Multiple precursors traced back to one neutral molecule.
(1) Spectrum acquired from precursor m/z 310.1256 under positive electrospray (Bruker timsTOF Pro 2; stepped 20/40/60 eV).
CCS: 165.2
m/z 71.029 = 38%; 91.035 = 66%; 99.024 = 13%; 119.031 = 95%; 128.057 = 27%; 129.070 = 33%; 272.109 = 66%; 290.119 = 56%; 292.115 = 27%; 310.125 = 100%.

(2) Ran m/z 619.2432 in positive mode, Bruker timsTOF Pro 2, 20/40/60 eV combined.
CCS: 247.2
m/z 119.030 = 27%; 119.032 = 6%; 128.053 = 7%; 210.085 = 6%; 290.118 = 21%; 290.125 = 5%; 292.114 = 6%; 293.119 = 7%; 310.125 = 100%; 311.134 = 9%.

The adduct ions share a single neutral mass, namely 309.1183 from 310.1256 as [M+H]+, 309.1180 from 619.2432 as [2M+H]+.
- Anyone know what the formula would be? C16H17F2NO3
- MS2 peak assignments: from the [2M+H]+ precursor, 310.125 C16H18F2NO3+, 292.114 C16H16F2NO2+
- What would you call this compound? rac-(3R,4S)-1-[1-(difluoromethyl)cyclopropanecarbonyl]-4-phenylpyrrolidine-3-carboxylic acid
- What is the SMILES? O=C(O)C1CN(C(=O)C2(C(F)F)CC2)CC1c1ccccc1
